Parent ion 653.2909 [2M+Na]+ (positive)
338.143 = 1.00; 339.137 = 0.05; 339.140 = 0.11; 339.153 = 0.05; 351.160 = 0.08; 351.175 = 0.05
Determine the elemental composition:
C16H21N5S
Instrument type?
Bruker timsTOF Pro 2
Which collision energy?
20 eV
CCS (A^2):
257.9
